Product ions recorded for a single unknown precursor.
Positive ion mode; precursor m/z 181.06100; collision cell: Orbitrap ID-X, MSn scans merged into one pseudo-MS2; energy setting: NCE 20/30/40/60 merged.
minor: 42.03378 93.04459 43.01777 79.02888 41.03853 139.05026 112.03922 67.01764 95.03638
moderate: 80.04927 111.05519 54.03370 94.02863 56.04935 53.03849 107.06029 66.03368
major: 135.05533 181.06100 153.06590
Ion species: [M+H]+
Formula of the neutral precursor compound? C8H8N2O3
2D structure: CC(=O)Nc1ccc(C(=O)O)nc1
Compound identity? 5-acetamidopyridine-2-carboxylic acid
